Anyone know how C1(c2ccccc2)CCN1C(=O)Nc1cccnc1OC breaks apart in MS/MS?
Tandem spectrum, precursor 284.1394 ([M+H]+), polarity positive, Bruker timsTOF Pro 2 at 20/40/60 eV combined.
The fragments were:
91.030 4
92.038 7
95.061 3
108.033 2
119.025 4
123.056 5
136.028 37
151.052 100
180.078 8
284.140 14
Collision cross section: 165.6
